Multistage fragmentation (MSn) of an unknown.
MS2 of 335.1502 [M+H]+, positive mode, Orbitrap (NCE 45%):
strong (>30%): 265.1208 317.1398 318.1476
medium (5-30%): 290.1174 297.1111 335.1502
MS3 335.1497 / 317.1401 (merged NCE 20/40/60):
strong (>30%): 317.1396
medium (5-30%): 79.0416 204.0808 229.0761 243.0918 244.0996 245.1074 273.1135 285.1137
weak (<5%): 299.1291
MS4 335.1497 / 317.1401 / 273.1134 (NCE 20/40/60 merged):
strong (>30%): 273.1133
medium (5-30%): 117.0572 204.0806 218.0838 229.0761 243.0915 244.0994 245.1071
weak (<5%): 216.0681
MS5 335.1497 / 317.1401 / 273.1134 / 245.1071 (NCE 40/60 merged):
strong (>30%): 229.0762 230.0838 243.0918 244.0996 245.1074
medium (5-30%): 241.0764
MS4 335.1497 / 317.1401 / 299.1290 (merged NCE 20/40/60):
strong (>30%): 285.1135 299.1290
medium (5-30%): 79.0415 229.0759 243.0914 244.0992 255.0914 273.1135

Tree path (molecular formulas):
C19H19N4O2+, minus H2O gives C19H17N4O+, minus C2H4O gives C17H13N4+, minus N2 gives C17H13N2+
C19H19N4O2+, minus H2O gives C19H17N4O+, minus H2O gives C19H15N4+
{"formula": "C19H18N4O2", "smiles": "OCCn1cc(-c2ccc3c(c2)CCC3=NO)c(-c2ccncc2)n1"}
